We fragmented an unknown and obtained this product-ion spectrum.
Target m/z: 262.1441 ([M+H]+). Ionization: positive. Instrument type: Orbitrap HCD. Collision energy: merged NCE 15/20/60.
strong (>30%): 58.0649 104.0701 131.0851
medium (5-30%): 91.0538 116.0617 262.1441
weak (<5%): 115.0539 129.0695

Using [M+H]+, the arithmetic 262.1441 - 1.0073 gives 261.1368 Da for M.
The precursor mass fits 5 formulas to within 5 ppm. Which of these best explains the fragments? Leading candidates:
C15H19NO3 +1.3 ppm, 100%
C8H19N7OS -1.4 ppm, 23%
C12H20FNO4 -3.1 ppm, 59%
Fragments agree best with C15H19NO3, which has 7 rings plus double bonds and a +1.3 ppm error.
Interpreting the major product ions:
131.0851 C10H11+, loss of C5H9NO3
129.0695 C10H9+, loss of C5H11NO3
116.0617 C9H8+, loss of C6H12NO3
104.0701 C4H10NO2+, loss of C11H10O
91.0538 C7H7+, loss of C8H13NO3; benzyl/tropylium
58.0649 C3H8N+, loss of C12H12O3
Which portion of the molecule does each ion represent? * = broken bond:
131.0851 *Cc1ccc2c(c1)CCC2
129.0695 *Cc1ccc2c(c1)CCC2
116.0617 *c1ccc2c(c1)CCC2
104.0701 *N(CC)CC(=O)O
What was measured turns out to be CCN(CC(=O)O)C(=O)Cc1ccc2c(c1)CCC2, i.e. C15H19NO3.
